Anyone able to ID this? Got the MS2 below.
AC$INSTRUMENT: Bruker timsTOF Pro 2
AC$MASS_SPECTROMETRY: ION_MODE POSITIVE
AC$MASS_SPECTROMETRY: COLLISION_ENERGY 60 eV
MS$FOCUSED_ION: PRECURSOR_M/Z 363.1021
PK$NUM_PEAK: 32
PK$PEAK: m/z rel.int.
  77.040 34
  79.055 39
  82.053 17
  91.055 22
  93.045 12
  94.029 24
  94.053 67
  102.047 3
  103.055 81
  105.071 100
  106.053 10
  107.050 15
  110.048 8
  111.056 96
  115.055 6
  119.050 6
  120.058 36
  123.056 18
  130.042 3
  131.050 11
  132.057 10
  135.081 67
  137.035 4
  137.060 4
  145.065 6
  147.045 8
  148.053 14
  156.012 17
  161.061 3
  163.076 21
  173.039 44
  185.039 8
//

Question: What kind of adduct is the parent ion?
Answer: [M+H]+
Question: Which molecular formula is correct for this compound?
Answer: C17H18N2O5S
Question: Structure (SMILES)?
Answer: COc1ccc2c(c1)CC(C(=O)Nc1cc(S(C)(=O)=O)ccn1)CO2
